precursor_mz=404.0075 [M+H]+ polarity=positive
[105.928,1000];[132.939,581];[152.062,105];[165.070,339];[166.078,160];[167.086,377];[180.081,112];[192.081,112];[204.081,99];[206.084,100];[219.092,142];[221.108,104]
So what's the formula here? C17H14BrN3O2S
Suggested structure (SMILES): O=C(O)CSc1nnc(Br)n1-c1ccc(C2CC2)c2ccccc12
Chemical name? Lesinurad
Which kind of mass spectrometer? Orbitrap ID-X
CE: NCE 60
